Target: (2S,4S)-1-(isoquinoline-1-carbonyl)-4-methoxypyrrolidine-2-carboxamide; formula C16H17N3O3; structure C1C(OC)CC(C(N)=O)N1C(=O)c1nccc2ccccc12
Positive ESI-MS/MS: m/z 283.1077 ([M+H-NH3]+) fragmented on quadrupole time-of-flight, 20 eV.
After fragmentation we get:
strong (>30%): 255.114
medium (5-30%): 128.050 156.044
